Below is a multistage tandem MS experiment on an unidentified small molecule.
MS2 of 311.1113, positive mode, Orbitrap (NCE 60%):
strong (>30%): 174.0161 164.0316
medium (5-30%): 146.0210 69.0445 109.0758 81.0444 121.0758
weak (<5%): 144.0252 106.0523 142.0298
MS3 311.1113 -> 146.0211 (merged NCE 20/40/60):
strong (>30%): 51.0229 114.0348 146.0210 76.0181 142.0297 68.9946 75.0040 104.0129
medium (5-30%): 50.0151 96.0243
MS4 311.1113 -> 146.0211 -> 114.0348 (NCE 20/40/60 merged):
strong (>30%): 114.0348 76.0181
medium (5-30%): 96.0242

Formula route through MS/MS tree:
C14H14F3N4O+ -(C8H11N3O)-> C6H3F3N+
Adduct	[M+H]+
Formula	C14H13F3N4O
Smiles	O=C(c1ccc(C(F)(F)F)nc1)N1CC(Cn2ccnc2)C1
